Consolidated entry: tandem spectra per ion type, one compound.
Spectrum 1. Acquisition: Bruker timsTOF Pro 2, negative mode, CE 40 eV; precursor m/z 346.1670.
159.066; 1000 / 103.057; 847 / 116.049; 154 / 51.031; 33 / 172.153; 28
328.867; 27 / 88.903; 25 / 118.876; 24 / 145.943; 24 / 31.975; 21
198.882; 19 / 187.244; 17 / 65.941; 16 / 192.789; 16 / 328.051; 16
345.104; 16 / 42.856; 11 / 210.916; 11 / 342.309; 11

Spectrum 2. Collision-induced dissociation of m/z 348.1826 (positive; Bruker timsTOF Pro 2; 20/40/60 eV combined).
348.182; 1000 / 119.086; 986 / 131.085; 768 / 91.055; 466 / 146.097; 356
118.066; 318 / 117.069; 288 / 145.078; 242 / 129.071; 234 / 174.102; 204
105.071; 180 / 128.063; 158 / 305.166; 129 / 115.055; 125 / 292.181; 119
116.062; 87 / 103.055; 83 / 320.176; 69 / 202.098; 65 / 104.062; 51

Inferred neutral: 347.1743 from 346.1670 as [M-H]-; 347.1753 from 348.1826 as [M+H]+
What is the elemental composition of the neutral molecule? C20H21N5O. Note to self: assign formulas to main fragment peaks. from the [M-H]- precursor, 159.066 C8H7N4-, 103.057 C8H7-. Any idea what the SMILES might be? Cc1ccc(-c2nnn(CC(=O)NC3CC3c3ccccc3C)n2)cc1.
